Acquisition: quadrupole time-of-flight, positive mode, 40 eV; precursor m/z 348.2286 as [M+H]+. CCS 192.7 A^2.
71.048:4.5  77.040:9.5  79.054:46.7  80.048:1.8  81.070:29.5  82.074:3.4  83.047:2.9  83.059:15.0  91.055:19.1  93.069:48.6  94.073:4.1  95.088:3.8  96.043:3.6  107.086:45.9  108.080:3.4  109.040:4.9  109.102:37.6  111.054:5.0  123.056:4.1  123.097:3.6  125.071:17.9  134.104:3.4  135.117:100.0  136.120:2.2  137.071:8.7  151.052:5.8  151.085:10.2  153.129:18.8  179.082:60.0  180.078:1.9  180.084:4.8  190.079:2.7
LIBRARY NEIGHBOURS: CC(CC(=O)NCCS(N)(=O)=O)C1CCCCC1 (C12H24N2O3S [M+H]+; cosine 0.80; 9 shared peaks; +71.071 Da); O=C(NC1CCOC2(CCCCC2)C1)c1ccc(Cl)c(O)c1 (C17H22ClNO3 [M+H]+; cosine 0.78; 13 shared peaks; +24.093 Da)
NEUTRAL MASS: 347.2209
CANDIDATE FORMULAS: C19H29N3O3 (+1.2 ppm), C9H27F2N9O3 (+2.4 ppm), C14H29F4N3O2 (+5.0 ppm), C19H32ClF2N (+6.3 ppm); 19 CHNOPSFCl formulas within 10 ppm
FORMULA: C19H29N3O3
FRAGMENTS: 179.082 C9H11N2O2+, 135.117 C10H15+, 109.102 C8H13+, 107.086 C8H11+, 93.069 C7H9+, 91.055 C7H7+, 81.070 C6H9+, 79.054 C6H7+
RDBE: 7
SMILES: O=C(CCCc1nc(C2CC2)no1)NC1CCOC2(CCCCC2)C1
